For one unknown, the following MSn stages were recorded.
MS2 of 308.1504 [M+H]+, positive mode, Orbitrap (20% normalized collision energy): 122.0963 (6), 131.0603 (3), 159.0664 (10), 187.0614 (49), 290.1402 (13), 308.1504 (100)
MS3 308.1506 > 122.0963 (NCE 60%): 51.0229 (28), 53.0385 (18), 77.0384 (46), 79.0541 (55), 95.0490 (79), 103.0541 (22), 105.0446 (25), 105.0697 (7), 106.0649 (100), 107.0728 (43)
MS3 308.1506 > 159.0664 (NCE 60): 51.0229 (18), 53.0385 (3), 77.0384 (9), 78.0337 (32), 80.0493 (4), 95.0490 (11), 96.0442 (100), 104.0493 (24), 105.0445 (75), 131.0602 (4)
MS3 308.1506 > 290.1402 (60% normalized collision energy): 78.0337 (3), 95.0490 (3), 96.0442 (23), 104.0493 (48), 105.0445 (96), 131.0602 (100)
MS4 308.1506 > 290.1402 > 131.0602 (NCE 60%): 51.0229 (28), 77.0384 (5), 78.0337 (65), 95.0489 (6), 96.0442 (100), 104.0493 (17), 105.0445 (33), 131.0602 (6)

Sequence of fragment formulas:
C17H18N5O+ -(C9H6N4O)-> C8H12N+
C17H18N5O+ -(C9H11NO)-> C8H7N4+
C17H18N5O+ -(H2O)-> C17H16N5+
- What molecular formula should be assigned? C17H17N5O
- Name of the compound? N~1~-(3,5-DIMETHYLPHENYL)-2-[3-(2-PYRIDYL)-1H-1,2,4-TRIAZOL-5-YL]ACETAMIDE
- What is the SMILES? Cc1cc(C)cc(NC(=O)Cc2nc(-c3ccccn3)n[nH]2)c1
